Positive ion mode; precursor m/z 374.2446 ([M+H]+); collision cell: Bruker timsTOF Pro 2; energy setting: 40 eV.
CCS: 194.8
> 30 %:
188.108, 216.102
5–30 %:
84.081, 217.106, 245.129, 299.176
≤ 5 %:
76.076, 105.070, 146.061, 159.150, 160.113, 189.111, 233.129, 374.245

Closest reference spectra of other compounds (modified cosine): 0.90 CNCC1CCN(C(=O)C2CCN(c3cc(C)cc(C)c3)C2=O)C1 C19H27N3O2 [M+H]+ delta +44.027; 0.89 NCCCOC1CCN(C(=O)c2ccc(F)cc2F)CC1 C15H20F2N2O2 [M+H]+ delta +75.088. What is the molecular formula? C21H31N3O3. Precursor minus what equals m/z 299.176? C3H9NO. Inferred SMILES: Cc1ccc(N2CCC(C(=O)N3CCC(OCCCN)CC3)C2=O)cc1C.
